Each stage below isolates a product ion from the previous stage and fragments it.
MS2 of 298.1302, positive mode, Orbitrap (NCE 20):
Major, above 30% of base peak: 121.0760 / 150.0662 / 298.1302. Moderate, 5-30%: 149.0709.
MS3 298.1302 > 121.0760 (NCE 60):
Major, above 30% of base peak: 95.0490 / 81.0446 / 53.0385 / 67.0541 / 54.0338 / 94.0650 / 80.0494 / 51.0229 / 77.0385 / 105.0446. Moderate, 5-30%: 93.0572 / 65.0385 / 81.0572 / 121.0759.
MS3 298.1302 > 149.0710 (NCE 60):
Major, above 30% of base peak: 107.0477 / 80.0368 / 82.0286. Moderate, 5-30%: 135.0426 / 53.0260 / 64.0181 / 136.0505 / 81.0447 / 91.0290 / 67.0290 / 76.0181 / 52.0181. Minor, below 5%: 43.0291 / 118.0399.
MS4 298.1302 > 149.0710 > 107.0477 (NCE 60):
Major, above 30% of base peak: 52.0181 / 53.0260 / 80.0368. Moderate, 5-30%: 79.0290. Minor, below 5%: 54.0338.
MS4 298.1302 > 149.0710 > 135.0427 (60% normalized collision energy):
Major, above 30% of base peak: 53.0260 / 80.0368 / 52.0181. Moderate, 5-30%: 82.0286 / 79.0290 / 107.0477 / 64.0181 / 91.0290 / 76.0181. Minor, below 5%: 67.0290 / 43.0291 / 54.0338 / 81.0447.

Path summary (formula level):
C15H16N5O2+ -(C8H7N3O2)-> C7H9N2+
1. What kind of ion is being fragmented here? [M+H]+
2. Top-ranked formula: C15H15N5O2
3. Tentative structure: COc1ccc(-c2noc(C3CCc4[nH]ncc4C3)n2)cn1
